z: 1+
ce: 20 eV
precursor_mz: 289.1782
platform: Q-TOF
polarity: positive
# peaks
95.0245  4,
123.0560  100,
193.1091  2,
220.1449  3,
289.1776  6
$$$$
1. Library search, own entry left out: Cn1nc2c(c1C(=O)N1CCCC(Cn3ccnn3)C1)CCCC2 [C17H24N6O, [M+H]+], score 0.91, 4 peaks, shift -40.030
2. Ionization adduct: [M+H]+
3. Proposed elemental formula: C14H20N6O
4. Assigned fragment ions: 220.1449 C12H18N3O+, 123.0560 C6H7N2O+, 95.0245 C4H3N2O+
5. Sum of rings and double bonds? 8
6. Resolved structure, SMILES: CCn1cc(C(=O)N2CCC(Cn3ccnn3)CC2)cn1
